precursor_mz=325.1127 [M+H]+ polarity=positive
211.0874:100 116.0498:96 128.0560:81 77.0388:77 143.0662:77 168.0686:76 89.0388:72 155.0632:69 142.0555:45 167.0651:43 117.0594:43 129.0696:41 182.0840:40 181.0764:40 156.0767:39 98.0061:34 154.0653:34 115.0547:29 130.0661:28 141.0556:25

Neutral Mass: 324.1045
Formula: C17H16N4OS
Smiles: O=C(NCc1nccs1)c1cc(C2CC2)nn1-c1ccccc1
Instrument: Bruker timsTOF Pro 2
Collision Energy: 60 eV
Ccs: 182.3
